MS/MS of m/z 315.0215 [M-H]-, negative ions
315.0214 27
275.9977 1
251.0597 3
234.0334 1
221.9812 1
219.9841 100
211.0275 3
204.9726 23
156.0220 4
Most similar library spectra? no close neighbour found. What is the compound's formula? C12H13ClN2O4S. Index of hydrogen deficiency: 7. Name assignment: 2-(2-chloro-5-methoxybenzenesulfonamido)pent-4-ynamide. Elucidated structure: C#CCC(NS(=O)(=O)c1cc(OC)ccc1Cl)C(N)=O. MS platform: Bruker timsTOF Pro 2. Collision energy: 20 eV. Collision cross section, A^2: 164.9.
